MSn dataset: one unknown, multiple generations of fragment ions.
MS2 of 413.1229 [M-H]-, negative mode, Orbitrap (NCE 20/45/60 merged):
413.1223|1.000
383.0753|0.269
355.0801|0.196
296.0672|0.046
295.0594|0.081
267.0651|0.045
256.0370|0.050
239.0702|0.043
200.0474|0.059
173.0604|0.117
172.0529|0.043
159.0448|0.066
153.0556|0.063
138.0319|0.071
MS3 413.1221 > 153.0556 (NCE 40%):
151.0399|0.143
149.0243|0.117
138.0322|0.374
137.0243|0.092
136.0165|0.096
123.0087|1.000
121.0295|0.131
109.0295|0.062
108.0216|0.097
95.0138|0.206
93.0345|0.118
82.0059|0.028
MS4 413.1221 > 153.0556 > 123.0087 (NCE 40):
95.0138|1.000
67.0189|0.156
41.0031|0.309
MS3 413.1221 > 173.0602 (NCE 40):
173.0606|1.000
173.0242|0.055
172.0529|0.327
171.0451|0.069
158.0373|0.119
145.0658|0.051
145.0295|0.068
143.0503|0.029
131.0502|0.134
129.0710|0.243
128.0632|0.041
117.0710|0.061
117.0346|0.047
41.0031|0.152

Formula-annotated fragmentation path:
C22H21O8- -(C14H12O5)-> C8H9O3- -(C2H6)-> C6H3O3-
C22H21O8- -(C11H12O6)-> C11H9O2-
1. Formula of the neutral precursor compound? C22H22O8
2. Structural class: Lignans, neolignans and related compounds > Lignan lactones
3. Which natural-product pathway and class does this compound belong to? Shikimates and Phenylpropanoids; Lignans; Arylnaphthalene and aryltetralin lignans
4. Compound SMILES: COc1cc(C2c3cc4c(c(O)c3CC3COC(=O)C32)OCO4)cc(OC)c1OC
5. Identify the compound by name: beta-Peltatin
6. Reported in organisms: Podophyllum peltatum, Sinopodophyllum hexandrum, Linum flavum, among others
